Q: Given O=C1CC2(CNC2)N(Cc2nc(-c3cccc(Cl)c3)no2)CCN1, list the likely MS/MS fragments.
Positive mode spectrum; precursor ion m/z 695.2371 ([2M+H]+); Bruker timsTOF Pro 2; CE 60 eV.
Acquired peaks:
m/z: 85.0773 | I: 197 <C4H9N2+>; m/z: 86.0587 | I: 265 <C4H8NO+>; m/z: 97.0763 | I: 844 <C5H9N2+>; m/z: 99.0560 | I: 150 <C4H7N2O+>; m/z: 112.0891 | I: 158; m/z: 126.1018 | I: 327 <C6H12N3+>; m/z: 139.0873 | I: 259 <C7H11N2O+>; m/z: 154.0998 | I: 380; m/z: 168.1128 | I: 999 <C8H14N3O+>; m/z: 168.1167 | I: 151; m/z: 196.1086 | I: 511
CCS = 247.6
